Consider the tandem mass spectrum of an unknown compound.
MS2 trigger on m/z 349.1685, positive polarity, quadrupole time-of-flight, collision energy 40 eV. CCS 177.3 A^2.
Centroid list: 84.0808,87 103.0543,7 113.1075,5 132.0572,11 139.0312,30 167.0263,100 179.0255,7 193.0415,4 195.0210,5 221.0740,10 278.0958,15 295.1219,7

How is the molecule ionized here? [M+H]+. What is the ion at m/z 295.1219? C15H20ClN2O2+. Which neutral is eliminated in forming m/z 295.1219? C4H6. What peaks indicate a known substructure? 84.0808 = tetrahydropyridinium (piperidine type). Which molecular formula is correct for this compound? C19H25ClN2O2. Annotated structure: C1CC1CNC1CCN(C(=O)C2COc3ccc(Cl)cc3C2)CC1.
